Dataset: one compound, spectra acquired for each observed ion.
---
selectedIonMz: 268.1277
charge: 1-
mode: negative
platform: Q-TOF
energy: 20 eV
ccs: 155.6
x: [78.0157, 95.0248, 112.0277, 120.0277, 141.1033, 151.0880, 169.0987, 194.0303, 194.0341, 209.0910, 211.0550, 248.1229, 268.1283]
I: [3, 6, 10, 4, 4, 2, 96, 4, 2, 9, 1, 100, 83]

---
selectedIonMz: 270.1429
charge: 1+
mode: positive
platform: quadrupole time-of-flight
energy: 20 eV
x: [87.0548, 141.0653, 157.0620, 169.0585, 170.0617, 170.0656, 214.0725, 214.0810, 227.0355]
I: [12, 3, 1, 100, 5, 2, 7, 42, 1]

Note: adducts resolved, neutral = 269.1350 from 268.1277 as [M-H]-, 269.1356 from 270.1429 as [M+H]+.
{"formula": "C10H18F3N3O2", "fragments": "from the [M+H]+ precursor, 214.0810 C6H11F3N3O2+; 169.0585 C5H8F3N2O+; 87.0548 C3H7N2O+", "smiles": "CC(C)(C)N(CC(N)=O)CC(=O)NCC(F)(F)F", "name": "2-[tert-butyl(carbamoylmethyl)amino]-N-(2,2,2-trifluoroethyl)acetamide"}
